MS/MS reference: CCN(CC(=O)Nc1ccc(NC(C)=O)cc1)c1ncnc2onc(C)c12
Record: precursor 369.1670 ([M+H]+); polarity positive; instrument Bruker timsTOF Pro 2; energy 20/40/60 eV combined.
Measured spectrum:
{314.078 -> 2, 280.041 -> 2, 246.081 -> 2, 219.105 -> 14, 219.089 -> 100 = C10H11N4O2+, 196.032 -> 2, 163.062 -> 38 = C7H7N4O+, 149.073 -> 16 = C8H9N2O+, 144.028 -> 2, 93.047 -> 10}
CCS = 172.1
